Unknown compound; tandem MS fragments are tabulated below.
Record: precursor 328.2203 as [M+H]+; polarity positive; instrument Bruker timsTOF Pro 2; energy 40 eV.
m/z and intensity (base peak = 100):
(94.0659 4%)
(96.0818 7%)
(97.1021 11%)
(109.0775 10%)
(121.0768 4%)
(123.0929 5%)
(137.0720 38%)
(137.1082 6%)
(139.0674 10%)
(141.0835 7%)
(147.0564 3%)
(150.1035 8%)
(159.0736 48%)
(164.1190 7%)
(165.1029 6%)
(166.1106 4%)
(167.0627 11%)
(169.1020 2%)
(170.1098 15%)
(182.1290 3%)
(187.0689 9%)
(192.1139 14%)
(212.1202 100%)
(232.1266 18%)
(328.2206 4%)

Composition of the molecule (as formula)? C17H27F2N3O. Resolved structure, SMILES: CCN(C(=O)Cc1c(C)nn(C(F)F)c1C)C1CCCCC1C. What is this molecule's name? 2-[1-(difluoromethyl)-3,5-dimethyl-1H-pyrazol-4-yl]-N-ethyl-N-(2-methylcyclohexyl)acetamide.
